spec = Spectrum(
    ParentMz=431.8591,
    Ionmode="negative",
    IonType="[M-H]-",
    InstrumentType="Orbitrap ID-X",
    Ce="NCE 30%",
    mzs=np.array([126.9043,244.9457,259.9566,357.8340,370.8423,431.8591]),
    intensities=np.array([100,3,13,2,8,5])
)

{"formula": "C9H9I2NO3", "fragments": "370.8423 C8H5I2O-; 259.9566 C8H7INO-; 126.9043 I-", "rdbe": "5", "class": "Organic acids and derivatives > Carboxylic acids and derivatives", "np_class": "Amino acids and Peptides > Small peptides", "groups": "carboxylic acid; phenol; primary amine; benzene ring", "smiles": "c1(I)cc(CC(N)C(=O)O)cc(I)c1O", "name": "3,5-Diiodo-L-tyrosine"}
